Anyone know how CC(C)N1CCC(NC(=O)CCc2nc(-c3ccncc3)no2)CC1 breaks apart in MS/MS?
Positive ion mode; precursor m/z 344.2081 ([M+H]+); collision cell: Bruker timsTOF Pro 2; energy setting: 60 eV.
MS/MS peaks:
82.066 (13) 84.082 (78) 105.046 (10) 120.056 (100) 121.040 (46) 126.128 (37) 146.072 (8) 174.067 (15)
CCS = 181.0
